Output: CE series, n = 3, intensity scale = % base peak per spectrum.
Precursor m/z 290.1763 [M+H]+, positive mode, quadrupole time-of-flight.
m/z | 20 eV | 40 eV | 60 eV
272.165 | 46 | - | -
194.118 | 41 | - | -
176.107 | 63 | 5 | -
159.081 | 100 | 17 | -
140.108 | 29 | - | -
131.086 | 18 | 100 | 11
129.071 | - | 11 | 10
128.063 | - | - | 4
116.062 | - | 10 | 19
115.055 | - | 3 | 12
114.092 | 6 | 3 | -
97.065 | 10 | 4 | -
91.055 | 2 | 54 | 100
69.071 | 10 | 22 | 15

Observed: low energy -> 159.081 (C11H11O+) base peak; high energy -> 91.055 (C7H7+) base peak.
1. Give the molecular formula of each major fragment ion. 272.165 C17H22NO2+, 194.118 C11H16NO2+, 176.107 C11H14NO+, 159.081 C11H11O+, 140.108 C8H14NO+, 131.086 C10H11+, 129.071 C10H9+, 116.062 C9H8+
2. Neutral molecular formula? C17H23NO3
3. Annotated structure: CC(NC(=O)C1CCCC1)C(Cc1ccccc1)C(=O)O
